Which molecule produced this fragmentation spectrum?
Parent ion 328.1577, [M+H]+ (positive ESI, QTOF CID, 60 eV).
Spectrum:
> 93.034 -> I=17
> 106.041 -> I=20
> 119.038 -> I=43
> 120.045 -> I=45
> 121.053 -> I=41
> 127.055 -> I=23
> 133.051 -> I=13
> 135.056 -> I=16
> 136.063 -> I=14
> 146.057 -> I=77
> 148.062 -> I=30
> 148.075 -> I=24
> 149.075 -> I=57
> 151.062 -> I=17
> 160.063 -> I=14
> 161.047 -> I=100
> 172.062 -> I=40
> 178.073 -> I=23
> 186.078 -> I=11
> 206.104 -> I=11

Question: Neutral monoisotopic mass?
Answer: 327.1495
Question: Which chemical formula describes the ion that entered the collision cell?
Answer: C17H19FN5O+
Question: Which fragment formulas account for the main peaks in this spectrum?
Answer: 161.047 C7H5N4O+; 149.075 C10H10F+; 148.062 C6H6N5+
Question: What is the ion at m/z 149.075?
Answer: C10H10F+
Question: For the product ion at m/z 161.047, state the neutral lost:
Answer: C10H14FN
Question: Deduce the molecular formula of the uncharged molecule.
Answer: C17H18FN5O
Question: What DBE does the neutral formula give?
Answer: 11
Question: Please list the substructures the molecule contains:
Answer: alcohol; aniline nitrogen; benzene ring; pyrrolidine; imidazole; pyrimidine; aryl fluoride
Question: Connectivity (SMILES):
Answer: CCn1cnc2c(N3CC(O)CC3c3ccc(F)cc3)ncnc21
Question: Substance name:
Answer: 1-(9-ethyl-9H-purin-6-yl)-5-(4-fluorophenyl)pyrrolidin-3-ol
